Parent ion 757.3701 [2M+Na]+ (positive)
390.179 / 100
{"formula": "C21H25N3O3", "instrument": "Bruker timsTOF Pro 2", "collision_energy": "stepped 20/40/60 eV", "ccs": "276.0"}
